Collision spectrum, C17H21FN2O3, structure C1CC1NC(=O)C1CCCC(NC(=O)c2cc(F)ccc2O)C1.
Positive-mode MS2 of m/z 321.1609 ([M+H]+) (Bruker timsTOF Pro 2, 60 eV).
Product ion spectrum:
High: 81.070 [C6H9+] / 83.029 [C5H4F+] / 111.025 [C6H4FO+] / 126.092 [C7H12NO+] / 139.020 [C7H4FO2+]
Mid: 79.054 [C6H7+] / 83.086 [C6H11+] / 108.081 [C7H10N+]
Low: 109.065 [C7H9O+]
CCS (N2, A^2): 174.2
